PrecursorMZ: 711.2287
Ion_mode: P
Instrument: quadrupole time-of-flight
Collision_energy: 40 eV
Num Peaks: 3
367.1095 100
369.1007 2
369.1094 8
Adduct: [2M+Na]+
Neutral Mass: 344.1195
Formula: C18H20N2O3S
